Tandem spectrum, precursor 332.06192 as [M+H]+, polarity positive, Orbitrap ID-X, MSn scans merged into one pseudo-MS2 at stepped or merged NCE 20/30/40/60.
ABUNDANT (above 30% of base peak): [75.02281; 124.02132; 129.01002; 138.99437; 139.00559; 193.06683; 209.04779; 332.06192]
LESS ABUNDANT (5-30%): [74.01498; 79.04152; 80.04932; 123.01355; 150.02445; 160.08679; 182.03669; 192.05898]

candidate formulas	C16H14ClN3OS (+0.1 ppm), C15H14N3O2PS (+0.6 ppm), C9H5F4N9O (-2.0 ppm), C13H12ClF2N3O3 (+3.4 ppm), C14H19ClNO2PS (-4.9 ppm); 39 CHNOPSFCl formulas within 5 ppm
formula	C16H14ClN3OS
fragments	209.04779 C10H10ClN2O+, 193.06683 C9H11N3S+, 138.99437 C7H4ClO+, 124.02132 C6H6NS+, 75.02281 C6H3+
smiles	Clc1cccc(C(=O)N2CCN=C2SCc2cccnc2)c1
